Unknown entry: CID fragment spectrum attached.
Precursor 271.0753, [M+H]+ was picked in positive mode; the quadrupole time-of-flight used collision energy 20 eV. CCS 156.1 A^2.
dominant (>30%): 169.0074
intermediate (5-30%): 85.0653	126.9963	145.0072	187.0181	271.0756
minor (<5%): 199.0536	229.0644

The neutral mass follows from [M+H]+ as 271.0753 - 1.0073 = 270.0680 Da.
Of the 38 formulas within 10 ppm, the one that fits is C11H14N2O4S (+2.2 ppm, RDBE 6).
Main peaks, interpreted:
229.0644 C9H13N2O3S+, loss of ketene (C2H2O)
187.0181 C6H7N2O3S+, loss of C5H8O
169.0074 C6H5N2O2S+, loss of C5H10O2
145.0072 C4H5N2O2S+, loss of C7H10O2
126.9963 C4H3N2OS+, loss of C7H12O3
85.0653 C5H9O+, loss of C6H6N2O3S
Fragmentation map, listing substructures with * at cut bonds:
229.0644 *Nc1nc(C(=O)OCC2(C)COC2)cs1
187.0181 *OC(=O)c1csc(NC(C)=O)n1
169.0074 *C(=O)c1csc(NC(C)=O)n1
145.0072 *Nc1nc(C(=O)O*)cs1
Correct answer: CC(=O)Nc1nc(C(=O)OCC2(C)COC2)cs1 with formula C11H14N2O4S
